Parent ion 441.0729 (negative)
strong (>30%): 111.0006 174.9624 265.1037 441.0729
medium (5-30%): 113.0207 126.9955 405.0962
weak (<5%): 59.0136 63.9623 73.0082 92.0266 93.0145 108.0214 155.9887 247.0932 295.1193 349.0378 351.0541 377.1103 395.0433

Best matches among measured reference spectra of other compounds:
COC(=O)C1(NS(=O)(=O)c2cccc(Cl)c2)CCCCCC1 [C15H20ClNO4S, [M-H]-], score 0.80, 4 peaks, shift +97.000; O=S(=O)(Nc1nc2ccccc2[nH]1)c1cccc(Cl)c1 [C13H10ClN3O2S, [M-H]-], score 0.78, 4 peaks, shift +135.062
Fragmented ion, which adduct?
[M-H]-
Give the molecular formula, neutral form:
C21H21ClF2O4S
Which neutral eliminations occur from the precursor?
ClH (hydrogen chloride) to 405.0962
Which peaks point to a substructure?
59.0136 = acetate or sugar cross-ring ion
Classification:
Fatty Acyls / Fatty acids and conjugates
2D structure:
O=C(O)CCC1CCC(c2cc(F)ccc2F)(S(=O)(=O)c2ccc(Cl)cc2)CC1
MS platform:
Orbitrap ID-X, MSn scans merged into one pseudo-MS2
CE:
NCE 20/30/40/60 merged
